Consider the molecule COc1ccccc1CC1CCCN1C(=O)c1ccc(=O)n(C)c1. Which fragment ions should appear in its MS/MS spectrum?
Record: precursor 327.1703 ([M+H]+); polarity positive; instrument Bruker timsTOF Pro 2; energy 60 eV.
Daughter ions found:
- > 30 %: 91.0546 [C7H7+], 95.0131, 108.0445 [C6H6NO+], 109.0524 [C6H7NO+], 136.0397 [C7H6NO2+]
- 5–30 %: 70.0652 [C4H8N+], 80.0495 [C5H6N+], 138.0548 [C7H8NO2+]
CCS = 172.5
